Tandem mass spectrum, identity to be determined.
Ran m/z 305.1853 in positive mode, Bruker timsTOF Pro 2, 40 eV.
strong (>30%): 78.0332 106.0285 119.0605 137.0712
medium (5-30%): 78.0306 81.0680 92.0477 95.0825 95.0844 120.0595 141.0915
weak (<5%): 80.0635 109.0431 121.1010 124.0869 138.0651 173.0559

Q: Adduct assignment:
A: [M+H]+
Q: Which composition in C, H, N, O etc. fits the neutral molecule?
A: C17H24N2O3
Q: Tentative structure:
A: CCOC(=O)CC1(N(C)C(=O)c2ccccn2)CCCCC1
